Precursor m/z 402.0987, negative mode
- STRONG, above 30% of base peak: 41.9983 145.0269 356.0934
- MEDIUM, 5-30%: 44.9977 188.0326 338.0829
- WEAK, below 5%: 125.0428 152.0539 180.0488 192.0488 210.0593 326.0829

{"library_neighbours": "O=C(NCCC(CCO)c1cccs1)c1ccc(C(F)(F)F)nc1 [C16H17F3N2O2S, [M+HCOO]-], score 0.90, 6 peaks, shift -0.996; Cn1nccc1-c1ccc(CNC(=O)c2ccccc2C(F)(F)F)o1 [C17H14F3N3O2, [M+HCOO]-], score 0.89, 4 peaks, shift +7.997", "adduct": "[M+HCOO]-", "candidate_formulas": "C17H18F3NO2S (-1.5 ppm), C14H16F5NO4 (+1.5 ppm), C20H17F2NOS (+1.7 ppm), C13H21ClFNO7 (+4.0 ppm); 50 CHNOPSFCl formulas within 5 ppm", "formula": "C17H18F3NO2S", "fragments": "356.0934 C17H17F3NO2S-, 338.0829 C17H15F3NOS-, 188.0326 C8H5F3NO-, 145.0269 C7H4F3-, 41.9983 CNO-", "neutral_losses": "CH2O2 (formic acid from the adduct) to 356.0934", "diagnostic_ions": "41.9983 = cyanate", "smiles": "O=C(NCCC(CCO)c1ccsc1)c1cccc(C(F)(F)F)c1", "instrument": "Orbitrap ID-X, MSn scans merged into one pseudo-MS2", "collision_energy": "stepped or merged NCE 15/20/40/60"}
